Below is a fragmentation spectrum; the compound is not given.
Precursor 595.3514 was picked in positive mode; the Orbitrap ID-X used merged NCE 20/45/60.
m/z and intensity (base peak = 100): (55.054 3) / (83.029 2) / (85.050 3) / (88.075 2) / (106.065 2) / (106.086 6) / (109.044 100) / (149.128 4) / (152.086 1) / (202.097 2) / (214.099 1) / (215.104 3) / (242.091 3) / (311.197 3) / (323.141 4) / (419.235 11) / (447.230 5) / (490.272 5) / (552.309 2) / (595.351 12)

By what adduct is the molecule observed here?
[M+H]+
Annotate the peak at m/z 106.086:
C4H12NO2+
Which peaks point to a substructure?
109.044 = fluorobenzyl
What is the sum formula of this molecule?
C31H43FN8O3
In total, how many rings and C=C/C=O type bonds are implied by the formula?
14
List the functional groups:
amide; primary amine; aniline nitrogen; benzene ring; aryl fluoride
Name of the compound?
AP-III-a4
Putative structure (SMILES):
NCCOCCOCCNC(=O)Cc1ccc(Nc2nc(NCc3ccc(F)cc3)nc(NCC3CCCCC3)n2)cc1
